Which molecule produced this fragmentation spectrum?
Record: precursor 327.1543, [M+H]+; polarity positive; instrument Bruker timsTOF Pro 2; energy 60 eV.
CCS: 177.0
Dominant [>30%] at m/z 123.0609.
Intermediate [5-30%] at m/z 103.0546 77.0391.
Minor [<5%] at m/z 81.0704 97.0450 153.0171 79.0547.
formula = C16H23FN2O2S
smiles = CSCc1cc(F)ccc1CNC(=O)NCC1CCC(O)C1
name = 1-({4-fluoro-2-[(methylsulfanyl)methyl]phenyl}methyl)-3-[(3-hydroxycyclopentyl)methyl]urea
